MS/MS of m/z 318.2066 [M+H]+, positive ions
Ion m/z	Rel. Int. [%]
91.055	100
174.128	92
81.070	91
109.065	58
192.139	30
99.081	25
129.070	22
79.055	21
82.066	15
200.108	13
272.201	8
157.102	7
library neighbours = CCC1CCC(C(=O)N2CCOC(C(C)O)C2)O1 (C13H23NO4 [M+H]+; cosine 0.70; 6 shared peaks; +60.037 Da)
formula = C19H27NO3
smiles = O=C(N1CCCC(CO)(c2ccccc2)C1)C1(O)CCCCC1
instrument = Bruker timsTOF Pro 2
collision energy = 40 eV
ccs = 175.2
